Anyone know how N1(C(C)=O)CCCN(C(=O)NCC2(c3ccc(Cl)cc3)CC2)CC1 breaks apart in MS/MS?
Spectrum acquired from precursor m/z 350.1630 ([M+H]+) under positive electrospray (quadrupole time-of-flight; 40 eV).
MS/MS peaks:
127.0869 100 C6H11N2O+, 100.0759 43 C5H10NO+, 101.1074 31 C5H13N2+, 143.1183 22 C7H15N2O+, 137.0155 14 C8H6Cl+, 84.0804 12 C5H10N+, 130.0779 12 C10H10+, 169.0973 7 C8H13N2O2+, 129.0700 7 C10H9+, 165.0468 7 C10H10Cl+, 126.0917 5 C7H12NO+, 99.0917 4 C5H11N2+, 125.0154 4 C7H6Cl+, 99.0553 3 C4H7N2O+, 85.0755 2 C4H9N2+, 72.0439 2 C3H6NO+
Collision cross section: 175.6
